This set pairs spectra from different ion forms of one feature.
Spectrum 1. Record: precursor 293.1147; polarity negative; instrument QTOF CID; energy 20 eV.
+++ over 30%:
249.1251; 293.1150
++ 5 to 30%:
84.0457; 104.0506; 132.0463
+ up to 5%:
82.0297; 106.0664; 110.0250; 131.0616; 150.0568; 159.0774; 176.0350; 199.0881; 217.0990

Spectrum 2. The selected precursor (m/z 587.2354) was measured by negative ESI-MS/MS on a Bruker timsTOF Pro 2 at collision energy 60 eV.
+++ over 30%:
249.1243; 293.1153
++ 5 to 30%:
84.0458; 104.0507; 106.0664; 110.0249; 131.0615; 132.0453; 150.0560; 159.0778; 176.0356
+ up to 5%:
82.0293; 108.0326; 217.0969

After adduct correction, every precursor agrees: 294.1220 from 293.1147 as [M-H]-; 294.1213 from 587.2354 as [2M-H]-.
1. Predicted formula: C14H18N2O5
2. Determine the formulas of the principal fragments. from the [M-H]- precursor, 249.1251 C13H17N2O3-, 150.0568 C8H8NO2-, 132.0463 C8H6NO-, 104.0506 C7H6N-, 84.0457 C4H6NO-
3. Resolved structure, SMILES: COC1COCC1NC(=O)NCc1ccc(C(=O)O)cc1
